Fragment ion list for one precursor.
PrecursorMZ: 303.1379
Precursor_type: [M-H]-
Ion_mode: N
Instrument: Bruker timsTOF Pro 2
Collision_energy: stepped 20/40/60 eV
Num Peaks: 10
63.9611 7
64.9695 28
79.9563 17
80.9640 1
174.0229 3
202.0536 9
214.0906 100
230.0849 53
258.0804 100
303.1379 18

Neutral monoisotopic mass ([M-H]-): 303.1379 + 1.0073 = 304.1452 Da
10 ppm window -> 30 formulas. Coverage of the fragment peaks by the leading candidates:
C14H17FN6O +1.3 ppm, 83%
C13H24N2O4S -1.6 ppm, 100%
C10H22F2N2O6 +1.9 ppm, 83%
C9H20N8O2S +7.2 ppm, 94%
Annotation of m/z 79.9563 as O3S- requires C13H24N2O4S; C9H20N8O2S cannot supply it.
Fragment-based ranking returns C13H24N2O4S; error = -1.6 ppm, RDBE = 3.
Given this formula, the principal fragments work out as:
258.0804 C11H16NO4S-, loss of dimethylamine or ethylamine (C2H7N)
230.0849 C10H16NO3S-, loss of C3H7NO
214.0906 C10H16NO2S-, loss of C3H7NO2
202.0536 C8H12NO3S-, loss of C5H11NO
79.9563 O3S-, loss of C13H23N2O
64.9695 HO2S-, loss of C13H22N2O2
63.9611 O2S-, loss of C13H23N2O2
Our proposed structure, CN(C)S(=O)(=O)NC(C(=O)O)C(C1CCC1)C1CCC1, matches the formula C13H24N2O4S.
